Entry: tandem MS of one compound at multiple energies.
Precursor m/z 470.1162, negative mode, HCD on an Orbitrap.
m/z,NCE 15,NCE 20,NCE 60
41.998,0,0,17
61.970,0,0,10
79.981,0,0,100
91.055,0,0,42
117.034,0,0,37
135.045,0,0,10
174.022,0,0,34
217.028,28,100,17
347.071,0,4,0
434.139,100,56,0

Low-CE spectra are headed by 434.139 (C20H24N3O6S-); high-CE spectra are headed by 79.981 (H2NO2S-).
ADDUCT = [M+Cl]-
FRAGMENTS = 434.139 C20H24N3O6S-; 217.028 C7H9N2O4S-; 174.022 C6H8NO3S-; 117.034 C8H5O-; 91.055 C7H7-; 79.981 H2NO2S-; 61.970 NOS-; 41.998 CNO-
FORMULA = C20H25N3O6S
SMILES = c1(C)oc(C)c(S(N)(=O)=O)c1C(=O)NCC(C(=O)N1CCOCC1)c1ccccc1
